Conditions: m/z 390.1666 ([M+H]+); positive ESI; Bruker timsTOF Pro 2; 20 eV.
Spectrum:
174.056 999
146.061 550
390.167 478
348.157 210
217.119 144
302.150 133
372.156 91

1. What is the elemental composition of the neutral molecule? C19H23N3O6
2. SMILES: CC(=O)N(CC(=O)O)CC1CN(C(=O)CN2Cc3ccccc3C2=O)CCO1
